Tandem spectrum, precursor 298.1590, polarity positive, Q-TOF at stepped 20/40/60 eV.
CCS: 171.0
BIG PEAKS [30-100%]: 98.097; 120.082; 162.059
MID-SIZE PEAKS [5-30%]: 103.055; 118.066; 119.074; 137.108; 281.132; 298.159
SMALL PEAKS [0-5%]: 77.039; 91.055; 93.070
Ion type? [M+H]+
Write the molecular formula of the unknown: C14H23N3O2S
Label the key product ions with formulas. 162.059 C6H12NO2S+; 120.082 C8H10N+; 98.097 C6H12N+
What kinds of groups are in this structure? primary amine, secondary amine, sulfonamide, benzene ring, piperidine
Suggested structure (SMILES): NC(CNS(=O)(=O)CC1CCNCC1)c1ccccc1
